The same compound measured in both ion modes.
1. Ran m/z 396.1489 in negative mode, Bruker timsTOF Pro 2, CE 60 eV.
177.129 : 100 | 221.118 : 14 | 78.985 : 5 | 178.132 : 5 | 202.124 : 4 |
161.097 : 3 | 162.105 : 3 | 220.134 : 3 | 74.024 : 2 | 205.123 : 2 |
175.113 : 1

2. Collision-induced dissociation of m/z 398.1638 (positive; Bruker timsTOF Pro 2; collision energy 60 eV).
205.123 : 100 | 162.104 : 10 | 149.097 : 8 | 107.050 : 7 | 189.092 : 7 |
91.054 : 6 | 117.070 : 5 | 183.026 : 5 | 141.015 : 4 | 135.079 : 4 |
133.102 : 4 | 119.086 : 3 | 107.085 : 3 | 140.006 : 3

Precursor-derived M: 397.1562 from 396.1489 as [M-H]-, 397.1565 from 398.1638 as [M+H]+.
Q: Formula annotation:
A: C19H27NO6S
Q: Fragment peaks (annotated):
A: from the [M-H]- precursor, 221.118 C13H17O3-; 177.129 C12H17O-; 162.105 C11H14O-; 161.097 C11H13O-; 78.985 CH3O2S-
Q: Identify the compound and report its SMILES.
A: CC(C)c1cc(C(=O)OCC(=O)NC2CCS(=O)(=O)C2)c(O)c(C(C)C)c1
